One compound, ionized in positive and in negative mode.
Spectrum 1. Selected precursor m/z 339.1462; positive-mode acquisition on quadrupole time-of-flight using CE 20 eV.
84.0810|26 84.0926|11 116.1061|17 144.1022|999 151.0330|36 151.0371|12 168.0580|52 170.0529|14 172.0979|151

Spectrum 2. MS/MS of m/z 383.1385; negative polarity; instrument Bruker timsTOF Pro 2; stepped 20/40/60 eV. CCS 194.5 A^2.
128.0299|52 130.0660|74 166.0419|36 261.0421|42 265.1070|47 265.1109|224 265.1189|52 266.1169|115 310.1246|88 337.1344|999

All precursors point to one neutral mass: 338.1389 from 339.1462 as [M+H]+; 338.1403 from 383.1385 as [M+HCOO]-.
formula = C17H23ClN2O3
fragments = from the [M+HCOO]- precursor, 337.1344 C17H22ClN2O3-; 310.1246 C16H21ClNO3-; 265.1109 C14H18ClN2O-; 261.0421 C13H10ClN2O2-; 130.0660 C9H8N-
smiles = C1C(NC(=O)C(NC(=O)COC)C(C)C)C1c1cccc(Cl)c1
name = (2S)-N-[2-(3-chlorophenyl)cyclopropyl]-2-(2-methoxyacetamido)-3-methylbutanamide
